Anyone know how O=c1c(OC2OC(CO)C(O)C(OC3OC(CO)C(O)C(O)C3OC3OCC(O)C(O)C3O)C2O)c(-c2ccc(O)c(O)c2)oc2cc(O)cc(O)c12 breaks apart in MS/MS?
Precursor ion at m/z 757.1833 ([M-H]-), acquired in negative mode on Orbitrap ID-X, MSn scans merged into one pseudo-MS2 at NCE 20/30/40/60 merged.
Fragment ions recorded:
271.0235 999
300.0258 857
255.0287 507
299.0181 494
243.0288 241
151.0035 198
595.1296 155
301.0337 150
178.9983 89
227.0342 75
63.0239 62
199.0396 60
108.0217 55
107.0138 48
65.0032 46
462.0784 45
215.0343 45
148.0167 41
254.0210 36
272.0316 32
